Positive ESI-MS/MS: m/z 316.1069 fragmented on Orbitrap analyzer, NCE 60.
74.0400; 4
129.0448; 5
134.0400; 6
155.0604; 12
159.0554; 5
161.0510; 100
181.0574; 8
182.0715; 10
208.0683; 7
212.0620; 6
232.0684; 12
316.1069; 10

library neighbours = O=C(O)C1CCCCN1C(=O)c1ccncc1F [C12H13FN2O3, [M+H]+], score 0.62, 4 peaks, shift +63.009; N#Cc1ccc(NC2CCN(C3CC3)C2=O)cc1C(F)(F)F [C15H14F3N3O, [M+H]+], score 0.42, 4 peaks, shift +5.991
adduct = [M+H]+
neutral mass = 315.0995
candidate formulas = C10H19ClFN3O5 (-0.3 ppm), C14H13F4N3O (+0.5 ppm), C8H15F2N5O6 (+1.9 ppm); 27 CHNOPSFCl formulas within 5 ppm
formula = C14H13F4N3O
fragments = 232.0684 C12H8F2N3+; 161.0510 C9H6FN2+; 155.0604 C10H7N2+
smiles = FC(F)c1nc(N2CCOC(C(F)F)C2)c2ccccc2n1
